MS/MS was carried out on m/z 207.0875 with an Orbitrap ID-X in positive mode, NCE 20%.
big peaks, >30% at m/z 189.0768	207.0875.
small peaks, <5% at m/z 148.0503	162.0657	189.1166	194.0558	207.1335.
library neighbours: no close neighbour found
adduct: [M+H]+
candidate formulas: C9H10N4O2 (-0.7 ppm), C9H18OS2 (+1.5 ppm)
formula: C9H10N4O2
precursor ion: C9H11N4O2+
neutral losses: H2O (water) to 189.0768
smiles: O=C(O)c1cn(C)nc1-c1cnn(C)c1
